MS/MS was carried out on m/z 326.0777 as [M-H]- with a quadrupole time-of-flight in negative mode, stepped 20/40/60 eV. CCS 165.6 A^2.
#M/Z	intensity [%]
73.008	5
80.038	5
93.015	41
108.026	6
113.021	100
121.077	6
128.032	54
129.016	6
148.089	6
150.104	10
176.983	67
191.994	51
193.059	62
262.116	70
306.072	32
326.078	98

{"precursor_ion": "C14H14F2N3O2S-", "fragments": "191.994 C6H4F2NO2S-; 176.983 C6H3F2O2S-; 113.021 C6H3F2-", "formula": "C14H15F2N3O2S", "rdbe": "8", "smiles": "O=S(=O)(c1cc(F)cc(F)c1)N1CCCC(c2ncc[nH]2)C1"}
